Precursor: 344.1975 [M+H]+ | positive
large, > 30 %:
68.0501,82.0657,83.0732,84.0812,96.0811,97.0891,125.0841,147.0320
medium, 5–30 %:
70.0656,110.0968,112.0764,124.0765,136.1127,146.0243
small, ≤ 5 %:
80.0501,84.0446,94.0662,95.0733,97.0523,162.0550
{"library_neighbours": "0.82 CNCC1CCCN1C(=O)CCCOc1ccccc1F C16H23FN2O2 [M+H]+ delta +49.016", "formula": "C19H25N3O3", "smiles": "COc1cc(C#N)ccc1OCC(=O)N1CCCC1CN1CCCC1", "name": "3-methoxy-4-(2-oxo-2-{2-[(pyrrolidin-1-yl)methyl]pyrrolidin-1-yl}ethoxy)benzonitrile", "instrument": "Bruker timsTOF Pro 2", "collision_energy": "60 eV", "ccs": "184.1"}
